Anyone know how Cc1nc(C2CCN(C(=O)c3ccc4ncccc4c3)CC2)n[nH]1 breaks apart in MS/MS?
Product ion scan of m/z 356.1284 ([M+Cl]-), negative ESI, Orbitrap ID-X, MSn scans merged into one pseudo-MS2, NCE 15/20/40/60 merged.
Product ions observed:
strong (>30%): 136.0876 [C7H10N3-] 320.1515 [C18H18N5O-] 41.9984 [CNO-]
medium (5-30%): 121.0645 [C6H7N3-] 356.1278 171.0562 [C10H7N2O-] 148.0880 [C8H10N3-]
